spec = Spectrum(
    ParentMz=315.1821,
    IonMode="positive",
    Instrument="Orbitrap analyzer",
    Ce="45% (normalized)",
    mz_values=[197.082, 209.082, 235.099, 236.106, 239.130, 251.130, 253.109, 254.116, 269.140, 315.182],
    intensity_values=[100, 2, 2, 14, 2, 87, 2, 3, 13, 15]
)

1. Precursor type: [M+H]+
2. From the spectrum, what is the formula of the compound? C17H22N4O2
3. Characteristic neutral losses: C2H6O (ethanol) to 269.140
4. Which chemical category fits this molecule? Organoheterocyclic compounds > Quinolines and derivatives > Imidazoquinolines
5. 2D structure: CCOCc1nc2c(N)nc3ccccc3c2n1CC(C)(C)O
6. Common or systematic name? 1-[2-(ethoxymethyl)-4-imino-5H-imidazo[4,5-c]quinolin-1-yl]-2-methylpropan-2-ol
